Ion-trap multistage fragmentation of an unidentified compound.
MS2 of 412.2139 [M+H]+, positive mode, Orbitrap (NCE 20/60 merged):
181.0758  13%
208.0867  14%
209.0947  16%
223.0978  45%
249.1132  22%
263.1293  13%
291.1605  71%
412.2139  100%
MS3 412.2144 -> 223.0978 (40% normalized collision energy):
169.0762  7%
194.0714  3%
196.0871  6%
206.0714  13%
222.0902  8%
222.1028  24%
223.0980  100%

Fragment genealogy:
C25H26N5O+ -(C12H15NO)-> C13H11N4+
{"formula": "C25H25N5O", "class": "Organoheterocyclic compounds > Pyrroles > Substituted pyrroles", "smiles": "O=C(Cn1cc(-c2ccccc2)c2ncnc(N3CCCCC3)c21)Nc1ccccc1", "name": "N-PHENYL-2-[7-PHENYL-4-(PIPERIDIN-1-YL)-5H-PYRROLO[3,2-D]PYRIMIDIN-5-YL]ACETAMIDE"}
